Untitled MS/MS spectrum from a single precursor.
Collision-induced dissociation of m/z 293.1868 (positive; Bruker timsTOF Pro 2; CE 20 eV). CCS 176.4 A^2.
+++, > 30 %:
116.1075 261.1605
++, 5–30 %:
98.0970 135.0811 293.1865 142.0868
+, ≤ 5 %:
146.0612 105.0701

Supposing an [M+H]+ ion, M works out to 293.1868 - 1.0073 = 292.1795 Da.
For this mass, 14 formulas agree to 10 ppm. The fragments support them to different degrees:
C9H24N8OS +0.5 ppm, 88%
C13H25FN2O4 -1.1 ppm, 88%
C16H24N2O3 +2.8 ppm, 100%
Since C16H24N2O3 explains more fragment intensity than any rival, it was chosen (+2.8 ppm, RDBE 6).
Annotated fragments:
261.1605 C15H21N2O2+, loss of methanol (CH4O)
142.0868 C7H12NO2+, loss of C9H13NO
135.0811 C9H11O+, loss of C7H14N2O2
116.1075 C6H14NO+, loss of C10H11NO2
98.0970 C6H12N+, loss of C10H13NO3
The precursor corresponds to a C16H24N2O3 species with structure COCc1ccc(CNC(=O)N2CC(C)OC(C)C2)cc1.
